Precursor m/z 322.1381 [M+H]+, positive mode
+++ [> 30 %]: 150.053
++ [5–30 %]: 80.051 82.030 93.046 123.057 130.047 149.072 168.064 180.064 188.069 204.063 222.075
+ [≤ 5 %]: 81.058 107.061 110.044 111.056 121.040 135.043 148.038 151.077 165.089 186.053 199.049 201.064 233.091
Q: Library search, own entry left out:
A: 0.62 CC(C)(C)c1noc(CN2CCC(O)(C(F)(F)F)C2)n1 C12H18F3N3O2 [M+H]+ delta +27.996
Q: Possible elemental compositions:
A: C14H22F2NO3P (+0.9 ppm), C8H22ClF2N7S (-1.8 ppm), C13H18F3N3O3 (+2.5 ppm), C18H21ClFNO (+3.9 ppm), C13H24ClN3O2S (+9.5 ppm); 40 CHNOPSFCl formulas within 10 ppm
Q: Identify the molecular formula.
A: C13H18F3N3O3
Q: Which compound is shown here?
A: 1-[6-methoxy-2-(methoxymethyl)pyrimidin-4-yl]-4-(trifluoromethyl)piperidin-4-ol
Q: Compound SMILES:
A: COCc1nc(OC)cc(N2CCC(O)(C(F)(F)F)CC2)n1
Q: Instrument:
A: Bruker timsTOF Pro 2
Q: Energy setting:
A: 60 eV
Q: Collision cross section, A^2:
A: 170.9
